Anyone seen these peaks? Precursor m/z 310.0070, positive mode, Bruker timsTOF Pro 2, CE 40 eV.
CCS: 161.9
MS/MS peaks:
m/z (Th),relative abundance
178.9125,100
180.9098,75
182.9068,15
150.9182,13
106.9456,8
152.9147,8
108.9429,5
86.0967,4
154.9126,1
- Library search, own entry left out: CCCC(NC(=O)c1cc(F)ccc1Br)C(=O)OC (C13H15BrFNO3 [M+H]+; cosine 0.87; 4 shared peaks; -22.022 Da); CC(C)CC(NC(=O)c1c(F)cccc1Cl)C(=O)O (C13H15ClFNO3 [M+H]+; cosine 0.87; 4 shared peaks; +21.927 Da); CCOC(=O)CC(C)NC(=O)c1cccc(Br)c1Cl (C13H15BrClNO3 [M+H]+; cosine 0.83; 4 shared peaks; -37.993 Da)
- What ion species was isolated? [M+H]+
- Formula: C11H13Cl2NO3S
- Determine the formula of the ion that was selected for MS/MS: C11H14Cl2NO3S+
- Determine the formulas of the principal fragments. 178.9125 C5HCl2OS+; 150.9182 C4HCl2S+; 86.0967 C5H12N+
- Structure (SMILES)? CCCC(C)(NC(=O)c1cc(Cl)sc1Cl)C(=O)O
